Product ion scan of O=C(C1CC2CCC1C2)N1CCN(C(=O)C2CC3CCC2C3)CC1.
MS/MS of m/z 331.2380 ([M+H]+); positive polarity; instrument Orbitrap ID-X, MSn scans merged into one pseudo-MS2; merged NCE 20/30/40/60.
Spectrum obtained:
>30%: 87.0916 [C4H11N2+]; 95.0854 [C7H11+]; 209.1649 [C12H21N2O+] | 5-30%: 55.0542 [C4H7+]; 67.0541 [C5H7+]; 123.0804 [C8H11O+]; 331.2380 [C20H31N2O2+] | <5%: 41.0386 [C3H5+]; 44.0495 [C2H6N+]; 93.0698 [C7H9+]
